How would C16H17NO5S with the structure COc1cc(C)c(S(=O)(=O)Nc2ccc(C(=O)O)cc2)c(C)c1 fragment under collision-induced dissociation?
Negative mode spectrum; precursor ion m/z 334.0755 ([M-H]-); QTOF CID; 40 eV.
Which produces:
strong (>30%): 135.0329 [C7H5NO2-] 171.0812 211.1002 275.0620 [C14H13NO3S-]
medium (5-30%): 91.0424 [C6H5N-] 92.0500 [C6H6N-] 136.0435 145.0657 166.0093 [C8H6O2S-] 195.0792 196.0784 210.0925 255.0898 290.0859 [C15H16NO3S-] 334.0753 [C16H16NO5S-]
weak (<5%): 254.0822
CCS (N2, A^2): 177.3
